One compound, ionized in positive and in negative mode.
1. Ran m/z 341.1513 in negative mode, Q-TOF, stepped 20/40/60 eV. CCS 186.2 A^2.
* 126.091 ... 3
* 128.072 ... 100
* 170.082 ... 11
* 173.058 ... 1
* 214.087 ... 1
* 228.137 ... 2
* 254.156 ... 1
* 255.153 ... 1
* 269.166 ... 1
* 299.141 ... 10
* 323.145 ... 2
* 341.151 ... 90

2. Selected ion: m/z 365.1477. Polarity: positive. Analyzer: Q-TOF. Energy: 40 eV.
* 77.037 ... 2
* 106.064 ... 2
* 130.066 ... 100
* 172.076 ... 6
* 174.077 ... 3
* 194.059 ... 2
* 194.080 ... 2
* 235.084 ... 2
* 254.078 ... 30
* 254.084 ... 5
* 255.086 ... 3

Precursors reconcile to 342.1586 from 341.1513 as [M-H]-, 342.1585 from 365.1477 as [M+Na]+.
{"formula": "C19H22N2O4", "fragments": "from the [M-H]- precursor, 299.141 C17H19N2O3-, 170.082 C8H12NO3-, 128.072 C6H10NO2-", "smiles": "CC(=O)N1C=Cc2ccccc2C1CC(=O)NC1(C(=O)O)CCCC1"}
